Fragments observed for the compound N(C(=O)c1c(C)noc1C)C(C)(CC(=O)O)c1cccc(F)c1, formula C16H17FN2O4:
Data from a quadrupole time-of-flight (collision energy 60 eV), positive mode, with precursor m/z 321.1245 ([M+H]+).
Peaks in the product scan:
m/z|Relative intensity
82.0294|100.0
115.0548|90.3
133.0459|68.0
109.0454|65.9
135.0614|60.8
139.0555|29.2
124.0404|18.1
97.0292|11.9
141.0666|10.0
134.0630|4.1
138.0711|3.4
95.0120|2.2
